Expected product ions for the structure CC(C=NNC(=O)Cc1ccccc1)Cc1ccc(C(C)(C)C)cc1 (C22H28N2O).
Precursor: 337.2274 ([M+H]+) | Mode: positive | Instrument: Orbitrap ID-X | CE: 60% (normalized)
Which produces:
172.1119 5
147.1164 100 C11H15+
146.0960 12 C10H12N+
144.0804 7 C10H10N+
132.0930 57 C10H12+
131.0852 11 C10H11+
131.0728 3
129.0695 14 C10H9+
119.0851 52 C9H11+
117.0695 12 C9H9+
107.0852 7
105.0695 43
91.0538 49 C7H7+
57.0696 86 C4H9+
55.0540 5 C4H7+
41.0384 3 C3H5+
